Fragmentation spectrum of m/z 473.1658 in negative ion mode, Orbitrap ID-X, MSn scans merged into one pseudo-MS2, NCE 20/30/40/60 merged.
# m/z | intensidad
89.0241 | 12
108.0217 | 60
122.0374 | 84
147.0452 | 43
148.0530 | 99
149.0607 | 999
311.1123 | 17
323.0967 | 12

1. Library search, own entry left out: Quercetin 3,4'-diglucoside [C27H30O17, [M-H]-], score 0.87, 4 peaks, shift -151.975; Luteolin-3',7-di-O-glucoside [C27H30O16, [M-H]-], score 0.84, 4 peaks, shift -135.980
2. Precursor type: [M-H]-
3. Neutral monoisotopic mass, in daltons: 474.1737
4. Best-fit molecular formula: C21H30O12
5. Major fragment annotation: 149.0607 C9H9O2-; 148.0530 C9H8O2-; 147.0452 C9H7O2-; 108.0217 C6H4O2-
6. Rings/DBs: 7
7. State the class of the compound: Carbohydrates and carbohydrate conjugates
8. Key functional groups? alcohol; glycoside; benzene ring
9. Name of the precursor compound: 3,4-Dihydroxyallylbenzene 3,4-di-O-glucoside
10. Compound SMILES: C=CCc1ccc(OC2OC(CO)C(O)C(O)C2O)c(OC2OC(CO)C(O)C(O)C2O)c1
